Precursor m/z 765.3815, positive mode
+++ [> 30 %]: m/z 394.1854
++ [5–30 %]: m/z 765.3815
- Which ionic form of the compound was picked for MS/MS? [2M+Na]+
- Calculate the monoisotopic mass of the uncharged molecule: 371.1957
- Deduce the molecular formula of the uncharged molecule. C19H25N5O3
- Assign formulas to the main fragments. 394.1854 C19H25N5NaO3+
- Which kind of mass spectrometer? Bruker timsTOF Pro 2
- Collision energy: 20 eV
- Collision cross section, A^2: 264.6
